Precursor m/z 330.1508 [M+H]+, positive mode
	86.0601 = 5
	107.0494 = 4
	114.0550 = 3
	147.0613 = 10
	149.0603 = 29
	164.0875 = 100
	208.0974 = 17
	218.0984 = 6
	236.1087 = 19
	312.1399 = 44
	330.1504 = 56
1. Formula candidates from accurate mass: C10H23N3O9 (+0.3 ppm), C19H20FNO3 (+2.4 ppm), C12H28NO5PS (+2.9 ppm), C14H26F3NS2 (-7.1 ppm); 45 CHNOPSFCl formulas within 10 ppm
2. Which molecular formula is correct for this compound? C19H20FNO3
3. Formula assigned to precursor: C19H21FNO3+
4. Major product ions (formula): 312.1399 C19H19FNO2+, 236.1087 C13H15FNO2+, 218.0984 C13H13FNO+, 208.0974 C11H14NO3+, 164.0875 C10H11FN+, 147.0613 C10H8F+, 107.0494 C7H7O+, 86.0601 C4H8NO+
5. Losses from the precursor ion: H2O (water) to 312.1399
6. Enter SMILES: O=C(CCOc1ccccc1)N1CC(O)CC1c1ccc(F)cc1
7. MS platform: Bruker timsTOF Pro 2
8. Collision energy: 20 eV
9. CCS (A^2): 180.3
